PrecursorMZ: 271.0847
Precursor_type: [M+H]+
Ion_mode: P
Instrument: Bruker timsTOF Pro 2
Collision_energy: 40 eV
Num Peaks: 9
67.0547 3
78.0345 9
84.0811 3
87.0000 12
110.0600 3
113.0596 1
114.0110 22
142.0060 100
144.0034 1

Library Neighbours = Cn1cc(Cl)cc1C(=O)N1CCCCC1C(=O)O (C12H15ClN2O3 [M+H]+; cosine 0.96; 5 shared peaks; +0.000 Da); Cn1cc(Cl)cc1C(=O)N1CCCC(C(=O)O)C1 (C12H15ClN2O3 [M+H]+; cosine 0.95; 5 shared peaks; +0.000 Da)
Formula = C12H15ClN2O3
Fragments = 142.0060 C6H5ClNO+, 114.0110 C5H5ClN+, 78.0345 C5H4N+
Smiles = Cn1cc(Cl)cc1C(=O)N1CCC(C(=O)O)CC1
